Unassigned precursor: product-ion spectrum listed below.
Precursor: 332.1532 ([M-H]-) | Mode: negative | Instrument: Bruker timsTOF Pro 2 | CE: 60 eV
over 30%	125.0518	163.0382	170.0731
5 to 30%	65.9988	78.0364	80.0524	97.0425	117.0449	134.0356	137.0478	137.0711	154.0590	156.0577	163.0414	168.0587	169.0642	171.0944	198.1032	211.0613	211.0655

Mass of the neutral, [M-H]- basis: 332.1532 + 1.0073 = 333.1605 Da
Accurate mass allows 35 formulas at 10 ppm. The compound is C16H20FN5O2 (+1.1 ppm, 9 rings plus double bonds).
Peak-by-peak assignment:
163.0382 C7H5N3O2-, loss of C9H14FN2
134.0356 C6H4N3O-, loss of C10H15FN2O
125.0518 C6H6FN2-, loss of C10H13N3O2
117.0449 C7H5N2-, loss of C9H14FN3O2
Structure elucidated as Cc1cnc(NC2CCN(c3cc(=O)n(C)c(=O)n3C)C2)c(F)c1; its formula is C16H20FN5O2.
